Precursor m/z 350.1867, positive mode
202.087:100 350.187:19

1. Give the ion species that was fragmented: [M+H]+
2. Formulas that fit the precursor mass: C21H23N3O2 (+1.1 ppm), C19H28NO3P (-3.6 ppm), C15H25F2N3O4 (-5.4 ppm); 39 CHNOPSFCl formulas within 10 ppm
3. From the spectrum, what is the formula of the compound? C21H23N3O2
4. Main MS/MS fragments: 202.087 C12H12NO2+
5. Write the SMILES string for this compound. c1cccnc1CN(C(=O)c1ccc(N2CCCCC2=O)cc1)C1CC1
6. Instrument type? Bruker timsTOF Pro 2
7. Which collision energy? 20 eV
8. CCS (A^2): 190.6
